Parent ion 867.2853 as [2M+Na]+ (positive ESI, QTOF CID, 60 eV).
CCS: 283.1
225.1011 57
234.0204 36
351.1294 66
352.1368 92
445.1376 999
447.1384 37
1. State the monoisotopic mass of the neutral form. 422.1476
2. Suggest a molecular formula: C21H24F2N2O3S
3. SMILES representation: O=S(=O)(CC)Nc1ccccc1C(=O)N1CCC(Cc2ccc(F)c(F)c2)CC1
